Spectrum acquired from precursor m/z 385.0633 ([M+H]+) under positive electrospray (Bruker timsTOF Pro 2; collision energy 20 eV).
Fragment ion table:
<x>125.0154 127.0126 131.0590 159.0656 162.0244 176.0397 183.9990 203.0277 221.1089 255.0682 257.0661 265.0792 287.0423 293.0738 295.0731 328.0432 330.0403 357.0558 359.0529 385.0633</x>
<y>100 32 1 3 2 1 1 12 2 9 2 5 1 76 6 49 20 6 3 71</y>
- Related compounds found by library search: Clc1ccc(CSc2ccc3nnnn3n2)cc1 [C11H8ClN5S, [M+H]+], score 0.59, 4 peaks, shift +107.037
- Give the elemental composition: C17H13ClN6OS
- Which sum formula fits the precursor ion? C17H14ClN6OS+
- Assign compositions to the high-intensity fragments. 125.0154 C7H6Cl+
- Which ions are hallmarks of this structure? 125.0154 = chlorobenzyl
- Anyone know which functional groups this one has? amide; thioether; benzene ring; pyrimidine; aryl chloride
- Canonical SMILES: O=C(CSc1nc2ccccc2c2nnnn12)NCc1ccccc1Cl
